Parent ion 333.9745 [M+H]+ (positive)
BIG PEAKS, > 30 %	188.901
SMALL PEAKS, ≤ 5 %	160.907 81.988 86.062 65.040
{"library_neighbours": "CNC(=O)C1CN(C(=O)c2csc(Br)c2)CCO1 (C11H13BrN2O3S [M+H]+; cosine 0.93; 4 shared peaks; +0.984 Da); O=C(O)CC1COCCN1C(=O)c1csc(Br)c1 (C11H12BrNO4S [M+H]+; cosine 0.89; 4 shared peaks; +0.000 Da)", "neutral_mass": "332.9670", "formula": "C11H12BrNO4S", "fragments": "188.901 C5H2BrOS+", "smiles": "O=C(O)CC1CN(C(=O)c2sccc2Br)CCO1", "instrument": "Bruker timsTOF Pro 2", "collision_energy": "40 eV", "ccs": "157.4"}
